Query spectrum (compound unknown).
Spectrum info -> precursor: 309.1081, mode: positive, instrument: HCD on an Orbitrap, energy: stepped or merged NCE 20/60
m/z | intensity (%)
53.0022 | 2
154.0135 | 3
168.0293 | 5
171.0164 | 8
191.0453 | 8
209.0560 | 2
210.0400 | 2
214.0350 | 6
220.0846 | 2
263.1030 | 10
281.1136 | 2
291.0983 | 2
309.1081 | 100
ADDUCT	[M+H]+
FORMULA	C14H16N2O6
SMILES	COc1c2n(cc(C(=O)O)c1=O)CC1OCCC(C)N1C2=O
